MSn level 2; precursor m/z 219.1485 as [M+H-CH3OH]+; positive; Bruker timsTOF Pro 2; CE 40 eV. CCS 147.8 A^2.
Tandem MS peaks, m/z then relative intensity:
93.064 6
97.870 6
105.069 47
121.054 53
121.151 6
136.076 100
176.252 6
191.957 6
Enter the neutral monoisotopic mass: 250.1681
Formula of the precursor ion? C13H19N2O+
Note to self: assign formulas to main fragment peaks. 136.076 C8H10NO+; 121.054 C7H7NO+
What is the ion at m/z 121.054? C7H7NO+
Identify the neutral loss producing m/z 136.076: C5H9N
Which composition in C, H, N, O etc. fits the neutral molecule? C14H22N2O2
Rings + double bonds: 5
Functional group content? amide, methoxy
SMILES: CCc1c(C(=O)NC2CCC2COC)ccn1C
Which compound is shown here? 2-ethyl-N-[(1R,2S)-2-(methoxymethyl)cyclobutyl]-1-methyl-1H-pyrrole-3-carboxamide
